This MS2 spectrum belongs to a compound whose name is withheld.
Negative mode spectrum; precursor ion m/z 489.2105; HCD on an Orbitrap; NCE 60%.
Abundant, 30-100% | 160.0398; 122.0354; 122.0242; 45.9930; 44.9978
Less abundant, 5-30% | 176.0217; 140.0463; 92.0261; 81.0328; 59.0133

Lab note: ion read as [M+HCOO]-, so M = 489.2105 - 44.9982 = 444.2123 Da.
Taking C21H28N6O5 from the 72 candidates at 5 ppm (+0.4 ppm error, RDBE 11).
Key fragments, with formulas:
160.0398 C9H6NO2-, loss of C13H23N5O5
122.0354 C5H4N3O-, loss of C17H25N3O6
122.0242 C6H4NO2-, loss of C16H25N5O5
81.0328 C3H3N3-, loss of C19H26N3O7
45.9930 NO2-, loss of C22H29N5O5
Structure: CCC(NC(=O)Nc1cnn(CC(=O)N2CC(C)OC(C)C2)c1)c1cccc([N+](=O)[O-])c1 (C21H28N6O5).
